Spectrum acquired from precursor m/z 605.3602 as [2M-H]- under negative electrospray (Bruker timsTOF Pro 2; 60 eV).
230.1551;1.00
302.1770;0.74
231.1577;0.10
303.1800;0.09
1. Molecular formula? C18H25NO3
2. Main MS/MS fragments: 302.1770 C18H24NO3-; 230.1551 C15H20NO-
3. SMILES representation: CC1(C)CCC(C)(C)c2cc(C(=O)NCCC(=O)O)ccc21
4. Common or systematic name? 3-[(5,5,8,8-tetramethyl-5,6,7,8-tetrahydronaphthalen-2-yl)formamido]propanoic acid
